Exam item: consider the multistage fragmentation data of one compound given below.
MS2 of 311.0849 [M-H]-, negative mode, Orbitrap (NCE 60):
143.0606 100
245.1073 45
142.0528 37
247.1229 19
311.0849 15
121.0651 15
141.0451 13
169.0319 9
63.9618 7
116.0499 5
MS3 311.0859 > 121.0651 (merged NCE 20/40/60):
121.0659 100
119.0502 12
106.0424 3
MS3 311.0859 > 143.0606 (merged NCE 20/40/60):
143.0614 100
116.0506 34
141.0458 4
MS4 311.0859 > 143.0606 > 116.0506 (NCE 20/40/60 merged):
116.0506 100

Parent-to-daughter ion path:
C17H15N2O2S- -(C8H8O2S)-> C9H7N2- -(CHN)-> C8H6N-
Deduce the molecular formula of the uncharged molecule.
C17H16N2O2S
What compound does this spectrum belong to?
3,4-dimethyl-N-(3-quinolinyl)benzenesulfonamide
Translate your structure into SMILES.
Cc1ccc(S(=O)(=O)Nc2cnc3ccccc3c2)cc1C
